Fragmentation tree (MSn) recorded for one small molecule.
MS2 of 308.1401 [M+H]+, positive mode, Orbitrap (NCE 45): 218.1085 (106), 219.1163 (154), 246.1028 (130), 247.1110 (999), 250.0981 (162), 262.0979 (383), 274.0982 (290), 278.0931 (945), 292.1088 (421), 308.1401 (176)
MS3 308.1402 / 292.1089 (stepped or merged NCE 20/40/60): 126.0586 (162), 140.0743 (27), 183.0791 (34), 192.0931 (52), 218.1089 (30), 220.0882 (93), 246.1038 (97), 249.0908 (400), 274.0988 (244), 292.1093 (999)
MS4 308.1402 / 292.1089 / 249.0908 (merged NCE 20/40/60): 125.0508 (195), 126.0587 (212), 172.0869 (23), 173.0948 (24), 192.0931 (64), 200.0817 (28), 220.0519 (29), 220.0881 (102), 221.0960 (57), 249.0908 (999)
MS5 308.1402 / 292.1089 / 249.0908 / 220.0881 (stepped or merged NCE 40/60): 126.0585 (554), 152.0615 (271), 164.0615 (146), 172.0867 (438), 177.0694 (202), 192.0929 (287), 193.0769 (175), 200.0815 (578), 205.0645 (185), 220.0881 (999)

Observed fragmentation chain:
C15H19FN3O3+, minus CH4 gives C14H15FN3O3+, minus C2H3O gives C12H12FN3O2+, minus CHO gives C11H11FN3O+
1. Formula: C15H18FN3O3
2. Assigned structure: CCc1ncnc(Nc2cc(OC)c(OC)c(OC)c2)c1F
3. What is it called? 6-Ethyl-5-fluoro-N-(3,4,5-trimethoxyphenyl)pyrimidin-4-amine
